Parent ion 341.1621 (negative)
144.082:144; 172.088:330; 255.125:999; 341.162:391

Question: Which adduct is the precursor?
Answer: [M-H]-
Question: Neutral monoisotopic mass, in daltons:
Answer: 342.1692
Question: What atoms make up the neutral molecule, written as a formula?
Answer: C18H22N4O3
Question: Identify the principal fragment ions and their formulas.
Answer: 255.125 C14H15N4O-, 172.088 C10H10N3-
Question: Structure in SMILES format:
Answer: Cc1ccc(-n2nnc(C(=O)N(CC(C)C(=O)O)C3CC3)c2C)cc1
Question: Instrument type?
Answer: Bruker timsTOF Pro 2
Question: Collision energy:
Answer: 20 eV
Question: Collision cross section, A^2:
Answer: 185.4
